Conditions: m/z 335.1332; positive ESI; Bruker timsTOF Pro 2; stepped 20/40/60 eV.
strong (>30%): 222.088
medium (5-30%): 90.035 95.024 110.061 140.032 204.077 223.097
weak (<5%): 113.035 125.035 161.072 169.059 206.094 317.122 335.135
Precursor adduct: [M+H]+
Formula: C13H17F3N4O3
Enter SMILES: CN(CC(F)(F)F)C(=O)N1CCC(n2ccc(C(=O)O)n2)CC1
